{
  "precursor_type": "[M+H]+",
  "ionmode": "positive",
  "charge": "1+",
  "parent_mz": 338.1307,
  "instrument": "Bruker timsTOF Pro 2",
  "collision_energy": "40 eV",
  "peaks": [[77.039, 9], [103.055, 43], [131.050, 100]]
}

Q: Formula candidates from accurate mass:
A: C20H20NO2P (+0.8 ppm), C8H19ClF3N7O2 (-2.0 ppm), C19H16FN3O2 (+2.3 ppm), C9H17F2N9OS (-3.1 ppm), C18H21ClFNO2 (-3.1 ppm); 63 CHNOPSFCl formulas within 10 ppm
Q: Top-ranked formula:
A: C19H16FN3O2
Q: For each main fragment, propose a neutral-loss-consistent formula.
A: 103.055 C8H7+, 77.039 C6H5+
Q: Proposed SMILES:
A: C(=C)c1ccc(C(=O)NC(C)c2nc(-c3cccc(F)c3)no2)cc1
Q: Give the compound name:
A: 4-ethenyl-N-{1-[3-(3-fluorophenyl)-1,2,4-oxadiazol-5-yl]ethyl}benzamide
